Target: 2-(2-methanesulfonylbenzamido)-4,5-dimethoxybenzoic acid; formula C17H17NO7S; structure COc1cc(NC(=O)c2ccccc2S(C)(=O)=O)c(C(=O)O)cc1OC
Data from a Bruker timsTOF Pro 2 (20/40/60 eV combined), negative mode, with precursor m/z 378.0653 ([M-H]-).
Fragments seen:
abundant:
378.0661 180.9969 122.0252
less abundant:
196.0618 137.0485 78.9863
low abundance:
363.0424 155.0171 133.0297 94.0302 63.9627
Collision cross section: 189.3
